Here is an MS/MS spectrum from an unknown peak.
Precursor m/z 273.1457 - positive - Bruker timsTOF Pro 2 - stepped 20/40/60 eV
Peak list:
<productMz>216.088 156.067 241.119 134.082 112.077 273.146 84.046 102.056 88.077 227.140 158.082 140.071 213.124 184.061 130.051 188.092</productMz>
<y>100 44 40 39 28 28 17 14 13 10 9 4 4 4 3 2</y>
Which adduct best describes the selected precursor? [M+H]+. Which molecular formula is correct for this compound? C12H20N2O5. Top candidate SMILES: CCN1CC(C(=O)N(CCOC)CC(=O)O)CC1=O. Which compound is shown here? 2-[1-(1-ethyl-5-oxopyrrolidin-3-yl)-N-(2-methoxyethyl)formamido]acetic acid.
